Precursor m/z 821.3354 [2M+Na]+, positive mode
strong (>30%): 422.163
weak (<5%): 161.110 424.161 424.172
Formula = C20H25N5O2S
Name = 2-[4-(2-cyclopentyl-4-methyl-1,3-thiazole-5-carbonyl)piperazin-1-yl]pyridine-3-carboxamide
Smiles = Cc1nc(C2CCCC2)sc1C(=O)N1CCN(c2ncccc2C(N)=O)CC1
Instrument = Bruker timsTOF Pro 2
Collision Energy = 60 eV
Ccs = 279.5
